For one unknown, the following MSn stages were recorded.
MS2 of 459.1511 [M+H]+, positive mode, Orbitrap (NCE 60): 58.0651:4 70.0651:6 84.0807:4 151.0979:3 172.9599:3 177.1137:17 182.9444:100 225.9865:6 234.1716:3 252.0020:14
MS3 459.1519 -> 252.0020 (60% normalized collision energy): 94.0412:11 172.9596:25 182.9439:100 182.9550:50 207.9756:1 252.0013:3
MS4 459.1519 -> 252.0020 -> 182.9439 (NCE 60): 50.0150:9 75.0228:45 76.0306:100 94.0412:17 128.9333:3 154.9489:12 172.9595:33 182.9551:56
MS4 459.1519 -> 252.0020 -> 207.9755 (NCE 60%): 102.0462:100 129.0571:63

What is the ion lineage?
C21H28BrN6O+ -(C10H17N5)-> C11H11BrNO+ -(C4H7N)-> C7H4BrO+
C21H28BrN6O+ -(C10H17N5)-> C11H11BrNO+ -(C2H4O)-> C9H7BrN+
1. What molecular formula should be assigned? C21H27BrN6O
2. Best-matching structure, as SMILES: Cc1cc(N2CCN(C)CC2)nc(N2CCN(C(=O)c3ccc(Br)cc3)CC2)n1
